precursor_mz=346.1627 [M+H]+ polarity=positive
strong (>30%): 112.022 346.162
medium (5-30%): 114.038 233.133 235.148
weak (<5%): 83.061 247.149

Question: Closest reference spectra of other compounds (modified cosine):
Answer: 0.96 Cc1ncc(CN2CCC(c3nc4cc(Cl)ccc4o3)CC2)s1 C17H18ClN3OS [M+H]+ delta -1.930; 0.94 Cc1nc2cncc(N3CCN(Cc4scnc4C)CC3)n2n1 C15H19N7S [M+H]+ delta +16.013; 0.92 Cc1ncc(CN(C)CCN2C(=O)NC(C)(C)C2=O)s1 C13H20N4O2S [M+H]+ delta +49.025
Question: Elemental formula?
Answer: C15H27N3O2S2
Question: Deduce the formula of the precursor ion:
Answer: C15H28N3O2S2+
Question: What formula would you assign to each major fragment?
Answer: 235.148 C10H23N2O2S+, 233.133 C10H21N2O2S+, 114.038 C5H8NS+, 112.022 C5H6NS+
Question: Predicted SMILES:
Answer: C(CC(C)(C)C)S(=O)(=O)N1CCN(Cc2cnc(C)s2)CC1
Question: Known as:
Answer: 1-(3,3-dimethylbutanesulfonyl)-4-[(2-methyl-1,3-thiazol-5-yl)methyl]piperazine
Question: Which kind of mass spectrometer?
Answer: Bruker timsTOF Pro 2
Question: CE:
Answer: 20 eV
Question: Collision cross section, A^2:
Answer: 187.6
